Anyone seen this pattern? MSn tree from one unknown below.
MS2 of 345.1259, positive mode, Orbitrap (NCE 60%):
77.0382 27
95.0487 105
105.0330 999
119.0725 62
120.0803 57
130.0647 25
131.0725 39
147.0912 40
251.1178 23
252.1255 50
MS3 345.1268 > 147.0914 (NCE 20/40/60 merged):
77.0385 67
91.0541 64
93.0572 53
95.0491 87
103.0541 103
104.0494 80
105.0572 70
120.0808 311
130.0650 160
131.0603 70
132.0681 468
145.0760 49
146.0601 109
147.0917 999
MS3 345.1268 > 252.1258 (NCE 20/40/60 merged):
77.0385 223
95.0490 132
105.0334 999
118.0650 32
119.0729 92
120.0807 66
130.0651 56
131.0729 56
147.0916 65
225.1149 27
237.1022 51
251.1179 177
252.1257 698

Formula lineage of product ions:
C18H21N2O3S+ -(C9H10O3S)-> C9H11N2+
C18H21N2O3S+ -(C2H5O2S)-> C16H16N2O+
1. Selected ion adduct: [M+H]+
2. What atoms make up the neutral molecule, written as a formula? C18H20N2O3S
3. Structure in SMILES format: CCS(=O)(=O)Nc1ccc2c(c1)CN(C(=O)c1ccccc1)CC2
